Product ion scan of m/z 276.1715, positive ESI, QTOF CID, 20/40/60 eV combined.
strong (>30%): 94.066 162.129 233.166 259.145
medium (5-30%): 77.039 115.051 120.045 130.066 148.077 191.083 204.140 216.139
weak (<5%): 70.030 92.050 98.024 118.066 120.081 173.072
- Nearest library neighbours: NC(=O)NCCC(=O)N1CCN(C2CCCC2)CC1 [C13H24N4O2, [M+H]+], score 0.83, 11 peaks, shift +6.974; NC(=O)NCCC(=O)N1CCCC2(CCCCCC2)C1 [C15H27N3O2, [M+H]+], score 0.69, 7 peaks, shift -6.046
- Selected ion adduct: [M+H]+
- Formulas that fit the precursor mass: C13H26NO3P (-2.9 ppm), C15H21N3O2 (+3.1 ppm), C14H26ClNO2 (-3.6 ppm), C10H22ClN7 (+6.2 ppm), C10H21F4N3O (+7.8 ppm); 9 CHNOPSFCl formulas within 10 ppm
- Which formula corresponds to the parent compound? C15H21N3O2
- Diagnostic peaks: 77.039 = phenyl
- Can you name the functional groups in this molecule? amide, urea, benzene ring
- Which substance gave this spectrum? 3-(carbamoylamino)-N-(cyclobutylmethyl)-N-phenylpropanamide
- What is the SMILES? NC(=O)NCCC(=O)N(CC1CCC1)c1ccccc1
